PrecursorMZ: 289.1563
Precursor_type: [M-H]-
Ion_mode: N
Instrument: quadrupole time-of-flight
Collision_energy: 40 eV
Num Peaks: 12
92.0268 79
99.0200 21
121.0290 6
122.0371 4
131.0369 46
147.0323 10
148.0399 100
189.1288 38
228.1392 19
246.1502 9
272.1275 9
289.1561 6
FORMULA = C16H22N2O3
GROUPS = amide; benzene ring
SMILES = NC(=O)CNC(=O)c1cccc(OCC2CCCCC2)c1
